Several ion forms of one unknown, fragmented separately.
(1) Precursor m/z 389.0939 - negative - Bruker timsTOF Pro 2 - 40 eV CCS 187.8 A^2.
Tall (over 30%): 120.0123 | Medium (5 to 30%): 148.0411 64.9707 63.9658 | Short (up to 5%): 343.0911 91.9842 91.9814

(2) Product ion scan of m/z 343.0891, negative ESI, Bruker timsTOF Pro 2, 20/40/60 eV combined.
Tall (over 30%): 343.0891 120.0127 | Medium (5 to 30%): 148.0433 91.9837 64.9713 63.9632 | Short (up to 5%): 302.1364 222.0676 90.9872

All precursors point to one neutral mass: 344.0957 from 389.0939 as [M+HCOO]-; 344.0964 from 343.0891 as [M-H]-.
{"formula": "C15H21ClN2O3S", "fragments": "from the [M-H]- precursor, 148.0433 C5H10NO2S-; 120.0127 C3H6NO2S-; 64.9713 HO2S-; 63.9632 O2S-", "name": "N-[2-(3-chlorophenyl)propan-2-yl]-3-(1,1-dioxo-1lambda6,2-thiazolidin-2-yl)propanamide", "smiles": "N(C(=O)CCN1CCCS1(=O)=O)C(C)(C)c1cccc(Cl)c1"}
